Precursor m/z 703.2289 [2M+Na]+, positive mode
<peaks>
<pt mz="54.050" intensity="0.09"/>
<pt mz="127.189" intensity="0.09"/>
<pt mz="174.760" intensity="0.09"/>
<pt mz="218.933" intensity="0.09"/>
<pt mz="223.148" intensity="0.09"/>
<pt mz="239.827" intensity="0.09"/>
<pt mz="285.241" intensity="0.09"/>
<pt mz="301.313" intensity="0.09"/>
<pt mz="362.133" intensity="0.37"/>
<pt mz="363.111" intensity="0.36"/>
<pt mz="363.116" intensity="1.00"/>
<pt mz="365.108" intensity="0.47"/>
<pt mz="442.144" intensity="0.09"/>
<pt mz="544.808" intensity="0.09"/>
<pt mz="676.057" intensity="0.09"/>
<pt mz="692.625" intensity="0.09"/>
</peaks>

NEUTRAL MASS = 340.1190
FORMULA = C16H21ClN2O4
PRECURSOR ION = C32H42Cl2N4NaO8+
INSTRUMENT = Bruker timsTOF Pro 2
COLLISION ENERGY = 60 eV
CCS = 238.0
